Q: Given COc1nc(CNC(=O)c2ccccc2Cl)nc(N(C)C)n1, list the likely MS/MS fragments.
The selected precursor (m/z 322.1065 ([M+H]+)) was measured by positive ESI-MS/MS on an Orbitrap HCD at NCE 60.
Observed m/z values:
{mz[85.0757]=0.28, mz[99.0914]=0.03, mz[110.0708]=0.05, mz[129.0099]=0.04, mz[138.9942]=1.00 C7H4ClO+, mz[139.0056]=0.14}
